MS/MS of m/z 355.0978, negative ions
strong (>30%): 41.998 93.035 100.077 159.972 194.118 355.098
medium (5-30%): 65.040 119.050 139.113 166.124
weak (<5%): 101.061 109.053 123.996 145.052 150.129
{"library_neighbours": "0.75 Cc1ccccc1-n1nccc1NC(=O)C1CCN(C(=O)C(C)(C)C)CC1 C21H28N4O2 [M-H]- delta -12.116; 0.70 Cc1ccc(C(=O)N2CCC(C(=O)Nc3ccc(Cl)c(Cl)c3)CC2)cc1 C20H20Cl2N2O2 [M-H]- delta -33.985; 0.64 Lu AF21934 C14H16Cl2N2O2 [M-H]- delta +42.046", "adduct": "[M-H]-", "formula": "C17H22Cl2N2O2", "fragments": "194.118 C11H16NO2-; 166.124 C10H16NO-; 159.972 C6H4Cl2N-; 139.113 C9H15O-; 100.077 C5H10NO-; 93.035 C6H5O-; 65.040 C5H5-; 41.998 CNO-", "diagnostic_ions": "41.998 = cyanate", "groups": "amide; benzene ring; piperidine; aryl chloride", "smiles": "CC(C)(C)C(=O)N1CCC(C(=O)Nc2ccc(Cl)c(Cl)c2)CC1", "instrument": "Orbitrap ID-X, MSn scans merged into one pseudo-MS2", "collision_energy": "NCE 20/40/45/60 merged"}
